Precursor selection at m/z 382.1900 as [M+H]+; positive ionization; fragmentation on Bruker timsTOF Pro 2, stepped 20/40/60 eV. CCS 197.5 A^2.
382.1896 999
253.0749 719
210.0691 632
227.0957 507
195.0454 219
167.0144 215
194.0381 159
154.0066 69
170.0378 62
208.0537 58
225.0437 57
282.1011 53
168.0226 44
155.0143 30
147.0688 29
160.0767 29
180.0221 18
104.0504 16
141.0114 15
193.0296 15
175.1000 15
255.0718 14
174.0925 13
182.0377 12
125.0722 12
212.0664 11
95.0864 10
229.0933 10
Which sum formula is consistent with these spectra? C19H28ClN3O3. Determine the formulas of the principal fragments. 253.0749 C12H14ClN2O2+, 227.0957 C11H16ClN2O+, 210.0691 C11H13ClNO+, 194.0381 C10H9ClNO+, 154.0066 C7H5ClNO+. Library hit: 3-[1-(5-chloro-2-methoxyphenyl)pyrrolidin-3-yl]-1-[(2,2-dimethyloxolan-3-yl)methyl]urea. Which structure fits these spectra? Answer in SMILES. COc1ccc(Cl)cc1N1CCC(NC(=O)NCC2CCOC2(C)C)C1.
